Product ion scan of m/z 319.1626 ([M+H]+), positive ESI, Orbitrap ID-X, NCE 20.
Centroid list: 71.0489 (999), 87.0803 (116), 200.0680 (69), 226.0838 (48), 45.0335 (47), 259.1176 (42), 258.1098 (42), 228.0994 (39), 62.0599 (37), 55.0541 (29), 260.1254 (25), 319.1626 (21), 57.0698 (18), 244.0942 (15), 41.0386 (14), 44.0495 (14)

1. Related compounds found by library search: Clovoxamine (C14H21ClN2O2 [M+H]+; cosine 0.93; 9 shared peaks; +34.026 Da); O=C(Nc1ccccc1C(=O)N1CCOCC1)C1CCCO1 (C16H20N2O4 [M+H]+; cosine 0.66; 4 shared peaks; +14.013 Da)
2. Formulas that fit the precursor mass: C13H18N8O2 (+0.2 ppm), C15H21F3N2O2 (-0.6 ppm), C13H26N4OS2 (+1.6 ppm), C10H22ClF3N6 (+2.1 ppm), C18H20F2N2O (+3.0 ppm); 16 CHNOPSFCl formulas within 5 ppm
3. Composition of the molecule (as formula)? C15H21F3N2O2
4. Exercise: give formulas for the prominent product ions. 259.1176 C13H16F3NO+; 258.1098 C13H15F3NO+; 228.0994 C12H13F3N+; 226.0838 C12H11F3N+; 200.0680 C10H9F3N+; 87.0803 C5H11O+; 71.0489 C4H7O+; 45.0335 C2H5O+
5. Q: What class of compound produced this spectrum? Benzene and substituted derivatives / Trifluoromethylbenzenes
6. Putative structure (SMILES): COCCCCC(=NOCCN)c1ccc(C(F)(F)F)cc1
7. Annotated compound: fluvoxamine
